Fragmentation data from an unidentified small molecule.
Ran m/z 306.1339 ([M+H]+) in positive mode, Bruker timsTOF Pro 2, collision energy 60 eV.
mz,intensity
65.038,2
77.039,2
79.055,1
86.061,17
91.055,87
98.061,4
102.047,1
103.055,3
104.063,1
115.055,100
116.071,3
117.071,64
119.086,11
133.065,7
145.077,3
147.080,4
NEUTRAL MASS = 305.1263
DIAGNOSTIC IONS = 91.055 = benzyl/tropylium; 77.039 = phenyl
FORMULA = C16H19NO5
GROUPS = carboxylic acid; amide; benzene ring; morpholine
SMILES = O=C(O)C1COCCN1C(=O)COc1ccc2c(c1)CCC2
NAME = 4-[2-(2,3-dihydro-1H-inden-5-yloxy)acetyl]morpholine-3-carboxylic acid
